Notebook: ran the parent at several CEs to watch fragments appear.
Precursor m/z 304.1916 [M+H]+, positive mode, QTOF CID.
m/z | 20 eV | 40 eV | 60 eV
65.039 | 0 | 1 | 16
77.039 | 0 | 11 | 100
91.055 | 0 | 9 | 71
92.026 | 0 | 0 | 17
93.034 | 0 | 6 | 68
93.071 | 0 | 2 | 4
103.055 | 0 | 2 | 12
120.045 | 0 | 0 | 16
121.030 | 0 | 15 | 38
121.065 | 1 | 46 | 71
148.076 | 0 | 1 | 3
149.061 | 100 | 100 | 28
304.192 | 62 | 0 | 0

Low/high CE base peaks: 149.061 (C9H9O2+) / 77.039 (C6H5+).
Assign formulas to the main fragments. 149.061 C9H9O2+; 121.065 C8H9O+; 121.030 C7H5O2+; 120.045 C7H6NO+; 103.055 C8H7+; 93.034 C6H5O+; 92.026 C6H4O+; 91.055 C7H7+
Top-ranked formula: C18H25NO3
Putative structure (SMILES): CCOc1cccc(C(=O)N2CCOCC2CC2CCC2)c1
